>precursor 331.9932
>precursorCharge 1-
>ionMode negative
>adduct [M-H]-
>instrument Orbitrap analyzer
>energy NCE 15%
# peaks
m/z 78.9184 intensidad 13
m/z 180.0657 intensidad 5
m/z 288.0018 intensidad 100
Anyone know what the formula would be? C15H12BrNO3
Assign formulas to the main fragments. 288.0018 C14H11BrNO-, 78.9184 Br-
Which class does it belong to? Benzenoids > Benzene and substituted derivatives > Benzophenones
Structure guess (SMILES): Nc1c(CC(=O)O)cccc1C(=O)c1ccc(Br)cc1
Name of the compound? Bromfenac
